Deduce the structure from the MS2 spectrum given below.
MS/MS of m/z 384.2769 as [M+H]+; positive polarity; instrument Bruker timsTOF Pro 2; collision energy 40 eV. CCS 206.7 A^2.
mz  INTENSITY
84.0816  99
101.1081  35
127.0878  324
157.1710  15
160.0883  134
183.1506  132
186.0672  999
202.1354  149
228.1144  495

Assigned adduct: [M+H]+. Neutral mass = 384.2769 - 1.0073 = 383.2696 Da.
For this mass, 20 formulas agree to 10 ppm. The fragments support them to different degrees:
C14H35ClFN9 +2.2 ppm, 75%
C22H33N5O +2.9 ppm, 100%
C17H33F4N5 +6.3 ppm, 88%
C22H33N5O is favoured by the fragmentation data (+2.9 ppm; RDBE 9).
Can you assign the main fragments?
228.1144 C13H14N3O+, loss of C9H20N2
202.1354 C12H16N3+, loss of C10H18N2O
186.0672 C10H8N3O+, loss of C12H26N2
183.1506 C10H19N2O+, loss of C12H15N3
160.0883 C9H10N3+, loss of C13H24N2O
127.0878 C6H11N2O+, loss of C16H23N3
101.1081 C5H13N2+, loss of C17H21N3O
84.0816 C5H10N+, loss of C17H24N4O; tetrahydropyridinium (piperidine type)
Fragment-to-structure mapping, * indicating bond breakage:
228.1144 *C(=O)Nc1cc(-c2ccccc2)nn1C(C)C
202.1354 *Nc1cc(-c2ccccc2)nn1C(C)C
186.0672 *C(=O)Nc1cc(-c2ccccc2)nn1*
183.1506 *C(=O)NC1CCN(C(C)(C)C)CC1
Taken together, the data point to 1-(1-tert-butylpiperidin-4-yl)-3-[3-phenyl-1-(propan-2-yl)-1H-pyrazol-5-yl]urea (C22H33N5O; CC(C)n1nc(-c2ccccc2)cc1NC(=O)NC1CCN(C(C)(C)C)CC1).
